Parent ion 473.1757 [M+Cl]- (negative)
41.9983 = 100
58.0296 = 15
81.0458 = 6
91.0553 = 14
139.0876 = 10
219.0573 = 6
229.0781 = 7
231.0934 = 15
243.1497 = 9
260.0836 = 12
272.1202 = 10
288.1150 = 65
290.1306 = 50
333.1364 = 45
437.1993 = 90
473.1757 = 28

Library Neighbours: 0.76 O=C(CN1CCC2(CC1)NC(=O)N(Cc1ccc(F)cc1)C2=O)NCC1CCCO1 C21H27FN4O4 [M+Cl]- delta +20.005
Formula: C24H27FN4O3
Fragments: 437.1993 C24H26FN4O3-, 333.1364 C16H18FN4O3-, 290.1306 C15H17FN3O2-, 288.1150 C15H15FN3O2-, 231.0934 C13H12FN2O-, 91.0553 C7H7-, 58.0296 C2H4NO-, 41.9983 CNO-
Diagnostic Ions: 41.9983 = cyanate
Smiles: O=C(CN1CCC2(CC1)NC(=O)N(Cc1ccc(F)cc1)C2=O)NCCc1ccccc1
Instrument: Orbitrap ID-X, MSn scans merged into one pseudo-MS2
Collision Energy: NCE 15/20/40/60 merged
